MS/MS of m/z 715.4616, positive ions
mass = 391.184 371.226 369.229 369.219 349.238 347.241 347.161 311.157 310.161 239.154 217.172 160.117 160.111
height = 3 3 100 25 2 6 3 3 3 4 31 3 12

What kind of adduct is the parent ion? [2M+Na]+. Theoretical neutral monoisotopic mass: 346.2369. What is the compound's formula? C19H30N4O2. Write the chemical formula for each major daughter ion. 217.172 C14H21N2+; 160.111 C11H14N+. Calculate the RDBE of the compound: 7. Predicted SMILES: Cc1ccccc1NC1CCN(C(C)C(=O)NC(=O)NC(C)C)CC1. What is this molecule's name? 1-(2-{4-[(2-methylphenyl)amino]piperidin-1-yl}propanoyl)-3-(propan-2-yl)urea. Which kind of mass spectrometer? Bruker timsTOF Pro 2. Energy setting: 20/40/60 eV combined. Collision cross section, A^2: 280.1.
